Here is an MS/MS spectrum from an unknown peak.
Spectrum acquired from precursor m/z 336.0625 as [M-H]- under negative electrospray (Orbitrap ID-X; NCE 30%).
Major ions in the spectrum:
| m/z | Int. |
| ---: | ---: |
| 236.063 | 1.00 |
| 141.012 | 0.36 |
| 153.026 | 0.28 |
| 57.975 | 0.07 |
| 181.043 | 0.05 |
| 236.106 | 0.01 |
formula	C15H13F2N3O2S
groups	amide; thioether; benzene ring; pyrimidine; aryl fluoride
smiles	Cc1cc(=O)n2c(n1)SCC2CC(=O)Nc1ccc(F)c(F)c1
